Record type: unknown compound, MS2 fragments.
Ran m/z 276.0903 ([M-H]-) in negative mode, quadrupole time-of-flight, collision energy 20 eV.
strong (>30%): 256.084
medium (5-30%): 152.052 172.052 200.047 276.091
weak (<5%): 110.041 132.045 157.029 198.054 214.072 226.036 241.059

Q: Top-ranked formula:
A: C12H12FN5O2
Q: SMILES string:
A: CC(=O)Nc1ccc(F)c(C(=O)Nc2ncnn2C)c1
